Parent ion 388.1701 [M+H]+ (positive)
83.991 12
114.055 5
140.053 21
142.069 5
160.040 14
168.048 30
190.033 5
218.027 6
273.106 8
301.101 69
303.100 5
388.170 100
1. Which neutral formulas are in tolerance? C17H23F6NO2 (-1.2 ppm), C13H25N9OS2 (+1.2 ppm), C17H24ClF2N5O (-2.4 ppm), C20H25N3O3S (+3.0 ppm); 93 CHNOPSFCl formulas within 10 ppm
2. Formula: C20H25N3O3S
3. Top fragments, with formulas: 301.101 C16H17N2O2S+, 273.106 C15H17N2OS+, 168.048 C8H10NOS+, 160.040 C9H6NO2+, 142.069 C7H12NS+, 140.053 C7H10NS+, 114.055 C5H8NO2+, 83.991 C3H2NS+
4. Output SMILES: Cc1c(NC(=O)c2cnc(C(C)(C)C)s2)cccc1C(=O)N1CCOCC1
5. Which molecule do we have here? 2-tert-butyl-N-[2-methyl-3-(morpholine-4-carbonyl)phenyl]-1,3-thiazole-5-carboxamide
6. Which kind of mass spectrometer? Bruker timsTOF Pro 2
7. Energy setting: stepped 20/40/60 eV
8. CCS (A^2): 193.8
